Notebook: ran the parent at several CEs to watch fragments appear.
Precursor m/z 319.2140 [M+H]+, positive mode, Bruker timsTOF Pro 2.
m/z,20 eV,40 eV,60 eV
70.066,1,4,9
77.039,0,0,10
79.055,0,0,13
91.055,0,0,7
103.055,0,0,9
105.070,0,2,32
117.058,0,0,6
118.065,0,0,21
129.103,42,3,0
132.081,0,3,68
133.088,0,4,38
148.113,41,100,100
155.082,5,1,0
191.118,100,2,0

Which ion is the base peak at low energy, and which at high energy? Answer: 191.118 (C11H15N2O+) and 148.113 (C10H14N+), respectively.
- Which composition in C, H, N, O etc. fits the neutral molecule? C17H26N4O2
- Identify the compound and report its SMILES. N1(C(=O)NCc2ccc(C)cc2N(C)C)CCCC1C(=O)NC
